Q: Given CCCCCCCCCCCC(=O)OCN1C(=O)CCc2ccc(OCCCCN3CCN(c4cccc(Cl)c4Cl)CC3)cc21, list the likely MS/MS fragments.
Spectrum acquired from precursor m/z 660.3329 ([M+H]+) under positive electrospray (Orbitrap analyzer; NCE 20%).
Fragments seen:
460.1550 [100.0] <C24H28Cl2N3O2+>
283.0767 [41.5] <C14H17Cl2N2+>
232.1337 [9.6] <C14H18NO2+>
228.0219 [15.2]
